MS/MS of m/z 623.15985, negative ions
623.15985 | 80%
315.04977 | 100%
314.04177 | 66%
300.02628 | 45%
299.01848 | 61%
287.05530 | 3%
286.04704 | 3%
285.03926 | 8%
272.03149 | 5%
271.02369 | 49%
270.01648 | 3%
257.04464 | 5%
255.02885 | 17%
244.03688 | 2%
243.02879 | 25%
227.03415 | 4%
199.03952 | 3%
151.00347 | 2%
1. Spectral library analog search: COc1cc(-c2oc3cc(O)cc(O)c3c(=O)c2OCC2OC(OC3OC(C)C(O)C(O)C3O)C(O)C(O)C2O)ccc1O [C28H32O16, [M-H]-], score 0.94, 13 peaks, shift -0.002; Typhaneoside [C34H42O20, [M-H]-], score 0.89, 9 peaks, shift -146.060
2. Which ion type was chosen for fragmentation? [M-H]-
3. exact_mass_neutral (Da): 624.1690
4. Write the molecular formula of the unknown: C28H32O16
5. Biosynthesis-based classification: Shikimates and Phenylpropanoids > Flavonoids
6. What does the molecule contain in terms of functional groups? phenol; alcohol; methoxy; glycoside; benzene ring
7. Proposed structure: c12c(O)cc(O)cc1oc(-c1ccc(O)c(OC)c1)c(OC1OC(COC3OC(C)C(O)C(O)C3O)C(O)C(O)C1O)c2=O
8. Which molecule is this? Narcissoside
9. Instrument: Orbitrap ID-X
10. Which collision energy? NCE 20/45/60 merged
